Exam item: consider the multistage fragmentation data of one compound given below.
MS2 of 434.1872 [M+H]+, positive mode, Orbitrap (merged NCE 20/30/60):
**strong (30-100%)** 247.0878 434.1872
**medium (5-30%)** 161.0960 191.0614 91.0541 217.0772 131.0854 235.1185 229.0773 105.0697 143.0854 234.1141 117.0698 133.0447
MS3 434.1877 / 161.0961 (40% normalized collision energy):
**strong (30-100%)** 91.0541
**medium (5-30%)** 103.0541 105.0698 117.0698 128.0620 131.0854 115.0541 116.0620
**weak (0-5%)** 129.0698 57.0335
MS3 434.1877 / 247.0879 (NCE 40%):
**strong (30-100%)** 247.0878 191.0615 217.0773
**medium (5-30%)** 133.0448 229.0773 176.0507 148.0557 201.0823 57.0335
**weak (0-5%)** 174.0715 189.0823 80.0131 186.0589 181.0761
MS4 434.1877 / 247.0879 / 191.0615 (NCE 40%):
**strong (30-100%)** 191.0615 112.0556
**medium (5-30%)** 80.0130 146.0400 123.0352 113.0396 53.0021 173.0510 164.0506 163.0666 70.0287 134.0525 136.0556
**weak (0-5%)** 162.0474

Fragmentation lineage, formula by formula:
C25H25FN3O3+, minus C14H12FN3O2 gives C11H13O+
{"formula": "C25H24FN3O3", "smiles": "O=C(N1CC(n2nc(-c3cccc(F)c3)ccc2=O)C1)C1(c2ccccc2)CCOCC1"}
